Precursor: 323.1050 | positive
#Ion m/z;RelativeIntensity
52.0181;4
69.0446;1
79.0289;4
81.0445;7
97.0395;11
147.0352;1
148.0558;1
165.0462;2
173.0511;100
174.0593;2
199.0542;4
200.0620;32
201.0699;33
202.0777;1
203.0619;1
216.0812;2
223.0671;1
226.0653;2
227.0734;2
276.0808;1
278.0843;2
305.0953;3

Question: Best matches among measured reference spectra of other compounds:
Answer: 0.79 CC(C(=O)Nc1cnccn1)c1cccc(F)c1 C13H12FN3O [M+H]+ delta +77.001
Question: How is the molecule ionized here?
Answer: [M+H]+
Question: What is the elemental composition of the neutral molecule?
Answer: C16H11FN6O
Question: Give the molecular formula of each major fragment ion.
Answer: 200.0620 C11H7FN3+; 81.0445 C4H5N2+; 79.0289 C4H3N2+
Question: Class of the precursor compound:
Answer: Benzodiazines
Question: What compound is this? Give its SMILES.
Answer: O=C(NNc1nc2cc(F)ccc2n2cccc12)c1cnccn1
Question: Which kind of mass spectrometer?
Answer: Orbitrap ID-X
Question: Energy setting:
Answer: NCE 60
